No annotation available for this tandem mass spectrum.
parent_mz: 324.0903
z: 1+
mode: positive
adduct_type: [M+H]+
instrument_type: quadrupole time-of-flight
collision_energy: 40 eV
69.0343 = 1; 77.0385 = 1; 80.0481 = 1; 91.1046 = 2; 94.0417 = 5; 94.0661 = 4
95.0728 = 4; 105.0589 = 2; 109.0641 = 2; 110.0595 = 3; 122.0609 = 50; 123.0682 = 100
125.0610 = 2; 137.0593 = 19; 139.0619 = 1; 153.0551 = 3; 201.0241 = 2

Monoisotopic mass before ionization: 323.0827. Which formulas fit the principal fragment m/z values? 137.0593 C8H9O2+; 123.0682 C7H9NO+; 122.0609 C7H8NO+; 95.0728 C6H9N+; 94.0661 C6H8N+; 94.0417 C6H6O+. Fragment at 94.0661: C6H8N+. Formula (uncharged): C15H17NO5S. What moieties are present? phenol; methoxy; aniline nitrogen; sulfonamide; benzene ring. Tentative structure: COc1ccc(S(=O)(=O)Nc2ccc(C)c(O)c2)cc1OC.
